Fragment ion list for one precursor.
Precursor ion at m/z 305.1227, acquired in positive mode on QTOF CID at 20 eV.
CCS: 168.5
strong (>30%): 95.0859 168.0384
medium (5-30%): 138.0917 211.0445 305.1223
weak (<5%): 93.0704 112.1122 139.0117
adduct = [M+H]+
formula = C12H15F3N4O2
smiles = O=C(NCc1nc(C(F)(F)F)no1)NC1CCC=CCC1
name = 1-(cyclohept-4-en-1-yl)-3-{[3-(trifluoromethyl)-1,2,4-oxadiazol-5-yl]methyl}urea
